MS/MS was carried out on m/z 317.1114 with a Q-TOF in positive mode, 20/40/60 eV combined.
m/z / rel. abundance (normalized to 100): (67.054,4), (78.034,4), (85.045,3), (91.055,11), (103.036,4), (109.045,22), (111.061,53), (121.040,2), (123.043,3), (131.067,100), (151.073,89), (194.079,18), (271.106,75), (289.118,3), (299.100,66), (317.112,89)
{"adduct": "[M+H]+", "formula": "C14H15F3N2O3", "name": "5-{[3-(trifluoromethyl)cyclohexyl]carbamoyl}pyridine-2-carboxylic acid", "smiles": "OC(=O)c1ccc(C(=O)NC2CCCC(C(F)(F)F)C2)cn1"}
